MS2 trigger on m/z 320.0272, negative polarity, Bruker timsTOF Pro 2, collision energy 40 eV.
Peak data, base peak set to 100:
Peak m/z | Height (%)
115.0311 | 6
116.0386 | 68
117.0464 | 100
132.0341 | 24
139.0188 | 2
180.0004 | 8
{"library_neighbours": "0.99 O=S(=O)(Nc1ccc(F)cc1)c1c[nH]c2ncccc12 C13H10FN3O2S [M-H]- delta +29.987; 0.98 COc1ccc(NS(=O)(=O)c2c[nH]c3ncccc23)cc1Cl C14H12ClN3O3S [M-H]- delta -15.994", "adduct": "[M-H]-", "candidate_formulas": "C14H9ClF5N (+0.3 ppm), C14H12ClN3O2S (+1.9 ppm), C13H17Cl2NO2S (-3.8 ppm), C9H12ClF4N3OS (+5.9 ppm); 81 CHNOPSFCl formulas within 10 ppm", "formula": "C14H12ClN3O2S", "fragments": "117.0464 C7H5N2-, 116.0386 C7H4N2-", "rdbe": "10", "groups": "aniline nitrogen; sulfonamide; benzene ring; pyridine; aryl chloride", "smiles": "c1ccc2c(S(=O)(=O)Nc3ccc(Cl)cc3C)c[nH]c2n1"}
